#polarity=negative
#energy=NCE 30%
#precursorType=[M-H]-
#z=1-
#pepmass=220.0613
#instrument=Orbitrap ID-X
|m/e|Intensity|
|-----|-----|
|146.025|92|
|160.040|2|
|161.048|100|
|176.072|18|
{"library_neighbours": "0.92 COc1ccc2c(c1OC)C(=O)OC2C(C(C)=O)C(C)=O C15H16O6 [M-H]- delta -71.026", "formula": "C11H11NO4", "precursor_ion": "C11H10NO4-", "fragments": "176.072 C10H10NO2-; 161.048 C9H7NO2-; 146.025 C8H4NO2-", "class": "Organoheterocyclic compounds / Indoles and derivatives", "groups": "carboxylic acid; methoxy; benzene ring; indole", "smiles": "COc1cc2cc(C(=O)O)[nH]c2cc1OC"}
